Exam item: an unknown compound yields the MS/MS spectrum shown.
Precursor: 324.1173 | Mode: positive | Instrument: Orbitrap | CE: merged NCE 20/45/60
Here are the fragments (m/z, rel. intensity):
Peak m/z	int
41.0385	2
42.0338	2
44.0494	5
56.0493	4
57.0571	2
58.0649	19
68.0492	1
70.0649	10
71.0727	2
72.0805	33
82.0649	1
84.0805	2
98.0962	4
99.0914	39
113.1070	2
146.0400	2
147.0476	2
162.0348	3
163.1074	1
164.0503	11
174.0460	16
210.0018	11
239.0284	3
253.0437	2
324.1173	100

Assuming [M+H]+, what neutral mass results? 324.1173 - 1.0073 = 323.1100 Da.
Mass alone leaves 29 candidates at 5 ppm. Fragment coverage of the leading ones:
C15H18FN3O2S -1.1 ppm, 99%
C10H19ClFN7S +1.6 ppm, 88%
C18H17N3OS +2.4 ppm, 89%
C8H15F2N9OS +3.7 ppm, 92%
C10H21N5O3S2 +4.5 ppm, 91%
Note: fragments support C15H18FN3O2S best. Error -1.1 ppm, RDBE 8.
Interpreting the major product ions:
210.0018 C9H5FNO2S+, loss of C6H14N2
99.0914 C5H11N2+, loss of C10H8FNO2S
72.0805 C4H10N+, loss of C11H9FN2O2S
70.0649 C4H8N+, loss of C11H11FN2O2S
58.0649 C3H8N+, loss of C12H11FN2O2S
Fragment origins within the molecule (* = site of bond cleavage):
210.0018 *S(=O)(=O)c1cccc2cncc(F)c12
99.0914 *C1CNCCCN1*
Everything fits Ripasudil, C15H18FN3O2S, SMILES CC1CNCCCN1S(=O)(=O)c1cccc2cncc(F)c12.
